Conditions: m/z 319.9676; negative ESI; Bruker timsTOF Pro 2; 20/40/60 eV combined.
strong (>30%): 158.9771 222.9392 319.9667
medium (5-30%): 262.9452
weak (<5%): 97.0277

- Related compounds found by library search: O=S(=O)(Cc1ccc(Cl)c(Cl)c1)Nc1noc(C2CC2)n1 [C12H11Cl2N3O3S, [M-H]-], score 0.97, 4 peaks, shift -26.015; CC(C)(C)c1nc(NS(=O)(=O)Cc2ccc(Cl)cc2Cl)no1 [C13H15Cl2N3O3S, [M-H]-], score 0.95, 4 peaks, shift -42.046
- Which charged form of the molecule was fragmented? [M-H]-
- Formula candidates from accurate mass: C18H5Cl2NO (+0.2 ppm), C10H9Cl2N3O3S (+2.2 ppm), C14H6ClFNO3P (-2.8 ppm), C13H7NO5S2 (-5.3 ppm), C7H7Cl2F2N3O5 (+5.6 ppm); 70 CHNOPSFCl formulas within 10 ppm
- Formula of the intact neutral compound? C10H9Cl2N3O3S
- Candidate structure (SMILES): Cc1nc(NS(=O)(=O)Cc2ccc(Cl)cc2Cl)no1
